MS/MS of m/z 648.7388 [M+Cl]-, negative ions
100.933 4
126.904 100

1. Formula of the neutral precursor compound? C11H9I3N2O4
2. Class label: Benzenoids > Benzene and substituted derivatives > Benzoic acids and derivatives
3. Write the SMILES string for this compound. CNC(=O)c1c(I)c(NC(C)=O)c(I)c(C(=O)O)c1I
4. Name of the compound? iotalamic acid
5. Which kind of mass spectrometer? Orbitrap ID-X, MSn scans merged into one pseudo-MS2
6. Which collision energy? NCE 15/20/40/60 merged
